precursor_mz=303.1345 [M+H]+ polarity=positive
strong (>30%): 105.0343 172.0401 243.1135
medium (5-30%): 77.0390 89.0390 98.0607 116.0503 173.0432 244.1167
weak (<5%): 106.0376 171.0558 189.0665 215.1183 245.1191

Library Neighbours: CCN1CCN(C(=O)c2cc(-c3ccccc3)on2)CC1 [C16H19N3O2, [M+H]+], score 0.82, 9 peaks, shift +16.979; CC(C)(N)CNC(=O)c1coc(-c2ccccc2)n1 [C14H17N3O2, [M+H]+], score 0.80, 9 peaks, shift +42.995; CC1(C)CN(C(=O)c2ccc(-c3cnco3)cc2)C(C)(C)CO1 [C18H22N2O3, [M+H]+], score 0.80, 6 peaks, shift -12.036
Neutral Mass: 302.1267
Formula: C16H18N2O4
Precursor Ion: C16H19N2O4+
Fragments: 243.1135 C14H15N2O2+, 215.1183 C13H15N2O+, 189.0665 C10H9N2O2+, 172.0401 C10H6NO2+, 116.0503 C8H6N+, 98.0607 C5H8NO+, 77.0390 C6H5+
Smiles: CCC(C)(NC(=O)c1cc(-c2ccccc2)on1)C(=O)OC
Name: methyl 2-methyl-2-[(5-phenyl-1,2-oxazol-3-yl)formamido]butanoate
Instrument: Bruker timsTOF Pro 2
Collision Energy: stepped 20/40/60 eV
Ccs: 171.4
